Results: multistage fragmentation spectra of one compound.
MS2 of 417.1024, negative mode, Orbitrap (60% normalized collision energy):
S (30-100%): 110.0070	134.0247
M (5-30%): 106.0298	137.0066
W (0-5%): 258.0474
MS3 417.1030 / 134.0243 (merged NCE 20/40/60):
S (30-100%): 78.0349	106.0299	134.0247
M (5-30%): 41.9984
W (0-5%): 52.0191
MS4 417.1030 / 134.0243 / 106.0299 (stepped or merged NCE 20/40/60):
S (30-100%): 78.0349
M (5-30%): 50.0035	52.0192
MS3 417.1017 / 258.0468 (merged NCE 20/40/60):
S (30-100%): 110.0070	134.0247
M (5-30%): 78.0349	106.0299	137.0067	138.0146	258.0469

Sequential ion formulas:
C22H17N4O3S-, minus C15H13N3OS gives C7H4NO2-, minus CO gives C6H4NO-
C22H17N4O3S-, minus C9H7N2O gives C13H10N2O2S-
{"adduct": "[M-H]-", "formula": "C22H18N4O3S", "smiles": "O=C(CSc1ccncc1)Nc1ccc(OCc2nnc(-c3ccccc3)o2)cc1", "name": "N-{4-[(5-PHENYL-1,3,4-OXADIAZOL-2-YL)METHOXY]PHENYL}-2-(PYRIDIN-4-YLSULFANYL)ACETAMIDE"}
